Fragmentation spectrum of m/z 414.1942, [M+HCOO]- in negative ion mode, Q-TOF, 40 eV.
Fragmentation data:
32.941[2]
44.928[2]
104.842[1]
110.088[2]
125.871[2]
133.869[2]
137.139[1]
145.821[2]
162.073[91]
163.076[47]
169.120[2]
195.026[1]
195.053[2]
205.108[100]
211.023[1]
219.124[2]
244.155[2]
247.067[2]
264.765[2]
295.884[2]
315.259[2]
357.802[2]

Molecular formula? C20H24FN5O
In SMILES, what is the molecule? Cn1cc(N2CCCC(NC(=O)NC3C4Cc5cc(F)ccc5C43)C2)cn1
